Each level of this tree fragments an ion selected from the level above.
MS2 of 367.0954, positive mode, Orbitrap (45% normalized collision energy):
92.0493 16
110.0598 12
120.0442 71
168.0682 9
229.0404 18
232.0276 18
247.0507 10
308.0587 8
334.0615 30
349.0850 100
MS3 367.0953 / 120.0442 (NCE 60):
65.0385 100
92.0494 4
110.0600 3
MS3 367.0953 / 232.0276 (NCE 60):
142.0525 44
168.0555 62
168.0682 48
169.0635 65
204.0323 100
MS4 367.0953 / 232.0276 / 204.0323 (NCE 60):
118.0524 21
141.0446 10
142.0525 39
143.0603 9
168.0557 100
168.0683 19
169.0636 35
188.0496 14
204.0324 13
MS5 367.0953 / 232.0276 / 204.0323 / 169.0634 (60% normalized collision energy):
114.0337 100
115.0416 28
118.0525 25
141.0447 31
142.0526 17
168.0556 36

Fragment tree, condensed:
C19H16ClN4O2+, minus C12H10ClN3O gives C7H6NO+
C19H16ClN4O2+, minus C8H9NO gives C11H7ClN3O+, minus CO gives C10H7ClN3+, minus Cl gives C10H7N3+
Adduct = [M+H]+
Formula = C19H15ClN4O2
Class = Pyridoindoles
Smiles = c12cnccc1c1cc(Cl)c(OC)c(NC(=O)c3cccnc3C)c1[nH]2
